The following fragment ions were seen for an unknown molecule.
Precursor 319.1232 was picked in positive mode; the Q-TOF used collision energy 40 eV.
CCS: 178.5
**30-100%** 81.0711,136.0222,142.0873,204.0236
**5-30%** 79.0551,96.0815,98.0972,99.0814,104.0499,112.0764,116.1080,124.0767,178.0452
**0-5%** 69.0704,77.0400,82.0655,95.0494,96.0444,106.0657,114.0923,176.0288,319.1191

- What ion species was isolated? [M+H]+
- Which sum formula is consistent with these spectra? C15H18N4O2S
- Best-matching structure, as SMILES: O=C(Nc1nc(-c2ccccc2)ns1)N1CCC(CO)CC1
